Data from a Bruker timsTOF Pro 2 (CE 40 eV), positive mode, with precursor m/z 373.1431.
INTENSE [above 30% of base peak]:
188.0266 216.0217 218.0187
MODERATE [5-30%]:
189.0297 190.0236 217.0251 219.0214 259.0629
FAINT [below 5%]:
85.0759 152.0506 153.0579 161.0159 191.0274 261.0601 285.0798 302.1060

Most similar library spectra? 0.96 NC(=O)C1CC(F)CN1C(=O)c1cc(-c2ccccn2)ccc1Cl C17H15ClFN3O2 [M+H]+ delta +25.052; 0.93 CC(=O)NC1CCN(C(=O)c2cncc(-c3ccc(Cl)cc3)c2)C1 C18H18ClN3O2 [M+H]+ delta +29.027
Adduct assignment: [M+H]+
What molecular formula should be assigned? C19H21ClN4O2
Inferred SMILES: CCNC(=O)N1CCN(C(=O)c2cncc(-c3ccc(Cl)cc3)c2)CC1
